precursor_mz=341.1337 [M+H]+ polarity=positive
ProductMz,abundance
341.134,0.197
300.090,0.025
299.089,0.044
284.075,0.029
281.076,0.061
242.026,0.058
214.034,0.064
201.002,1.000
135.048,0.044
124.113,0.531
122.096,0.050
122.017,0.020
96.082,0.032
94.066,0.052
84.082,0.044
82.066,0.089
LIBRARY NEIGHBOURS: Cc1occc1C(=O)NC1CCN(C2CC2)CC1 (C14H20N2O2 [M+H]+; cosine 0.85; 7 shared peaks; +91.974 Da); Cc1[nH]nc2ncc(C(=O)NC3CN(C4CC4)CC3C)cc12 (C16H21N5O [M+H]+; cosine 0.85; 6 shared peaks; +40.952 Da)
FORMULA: C16H21FN2O3S
FRAGMENTS: 281.076 C13H14FN2O2S+; 214.034 C9H9FNO2S+; 201.002 C8H6FO3S+; 124.113 C8H14N+; 82.066 C5H8N+
SMILES: CC1CC(NC(=O)c2cc(S(C)(=O)=O)ccc2F)CN1C1CC1
INSTRUMENT: Bruker timsTOF Pro 2
COLLISION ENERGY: 40 eV
CCS: 183.4
